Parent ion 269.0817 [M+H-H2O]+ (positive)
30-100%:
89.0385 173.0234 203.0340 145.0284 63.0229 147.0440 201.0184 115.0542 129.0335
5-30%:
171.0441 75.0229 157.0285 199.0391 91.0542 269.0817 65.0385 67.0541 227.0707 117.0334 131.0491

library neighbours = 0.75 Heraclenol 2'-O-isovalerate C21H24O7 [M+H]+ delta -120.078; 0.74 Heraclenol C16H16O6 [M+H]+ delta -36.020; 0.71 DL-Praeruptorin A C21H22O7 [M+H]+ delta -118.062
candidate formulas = C10H20Cl2N2O3 (-0.4 ppm), C13H15FO6 (-1.0 ppm), C9H12ClFN8 (-2.7 ppm), C16H14O5 (+3.0 ppm), C14H19FOS2 (-4.0 ppm); 19 CHNOPSFCl formulas within 5 ppm
formula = C16H14O5
class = Coumarins and derivatives / Furanocoumarins
np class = Shikimates and Phenylpropanoids; Coumarins
smiles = CC1(C)OC1COc1c2occc2cc2ccc(=O)oc12
name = Heraclenin
instrument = Orbitrap ID-X, MSn scans merged into one pseudo-MS2
collision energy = stepped or merged NCE 20/30/40/60
